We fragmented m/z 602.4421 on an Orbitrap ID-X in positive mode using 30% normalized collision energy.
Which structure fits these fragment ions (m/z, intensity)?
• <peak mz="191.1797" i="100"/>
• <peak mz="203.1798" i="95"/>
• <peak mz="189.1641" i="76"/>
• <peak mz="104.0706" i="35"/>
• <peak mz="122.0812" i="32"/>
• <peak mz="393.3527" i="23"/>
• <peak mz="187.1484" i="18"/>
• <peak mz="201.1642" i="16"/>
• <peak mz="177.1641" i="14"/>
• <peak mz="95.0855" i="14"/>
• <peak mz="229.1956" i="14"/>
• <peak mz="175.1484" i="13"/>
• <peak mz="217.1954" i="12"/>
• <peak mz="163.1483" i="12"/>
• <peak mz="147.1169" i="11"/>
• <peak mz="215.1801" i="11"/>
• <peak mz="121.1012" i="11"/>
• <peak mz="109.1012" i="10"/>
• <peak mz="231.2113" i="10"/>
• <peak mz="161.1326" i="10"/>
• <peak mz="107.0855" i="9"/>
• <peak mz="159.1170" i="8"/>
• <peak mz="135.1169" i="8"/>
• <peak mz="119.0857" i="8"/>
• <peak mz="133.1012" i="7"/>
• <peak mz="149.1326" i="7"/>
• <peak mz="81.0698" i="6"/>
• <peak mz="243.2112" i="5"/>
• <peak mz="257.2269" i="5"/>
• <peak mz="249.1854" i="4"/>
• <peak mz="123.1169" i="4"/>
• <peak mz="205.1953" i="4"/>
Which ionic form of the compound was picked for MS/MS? [M+H]+. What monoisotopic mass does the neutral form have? 601.4342. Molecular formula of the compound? C36H59NO6. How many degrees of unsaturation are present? 8. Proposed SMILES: C=C(C)C1CCC2(C(=O)OCC(N)(CO)CO)CCC3(C)C(CCC4C5(C)CCC(OC(C)=O)C(C)(C)C5CCC43C)C12.
